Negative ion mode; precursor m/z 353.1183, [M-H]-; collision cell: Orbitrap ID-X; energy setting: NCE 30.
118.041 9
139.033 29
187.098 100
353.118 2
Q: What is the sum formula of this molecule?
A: C17H18N6OS
Q: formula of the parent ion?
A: C17H17N6OS-
Q: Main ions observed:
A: 187.098 C10H11N4-; 139.033 C6H7N2S-; 118.041 C6H4N3-
Q: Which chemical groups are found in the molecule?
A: nitrile; urea; pyridine; piperazine; thiazole
Q: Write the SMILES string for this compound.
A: N#Cc1ccc(N2CCN(C(=O)Nc3nc(C4CC4)cs3)CC2)nc1
